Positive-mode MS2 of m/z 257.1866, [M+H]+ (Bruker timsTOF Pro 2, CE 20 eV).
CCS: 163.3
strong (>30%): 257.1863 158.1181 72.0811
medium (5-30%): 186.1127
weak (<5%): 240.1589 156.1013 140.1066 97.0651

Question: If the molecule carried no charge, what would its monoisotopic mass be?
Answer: 256.1787
Question: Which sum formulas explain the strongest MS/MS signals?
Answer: 186.1127 C9H16NO3+, 158.1181 C8H16NO2+, 97.0651 C6H9O+, 72.0811 C4H10N+
Question: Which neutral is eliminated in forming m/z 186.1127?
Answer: C4H9N
Question: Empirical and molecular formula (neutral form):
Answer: C13H24N2O3
Question: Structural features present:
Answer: amide; primary amine; morpholine
Question: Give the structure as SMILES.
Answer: C1N(C(=O)C(N)CCC)CCOC12CCOCC2
